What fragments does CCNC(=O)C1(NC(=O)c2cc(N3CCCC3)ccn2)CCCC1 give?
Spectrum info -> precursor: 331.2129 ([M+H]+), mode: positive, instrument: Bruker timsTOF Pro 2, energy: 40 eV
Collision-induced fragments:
productMz = np.array([286.155, 258.161, 240.150, 175.087, 147.092])
abundance = np.array([3, 100, 9, 7, 90])
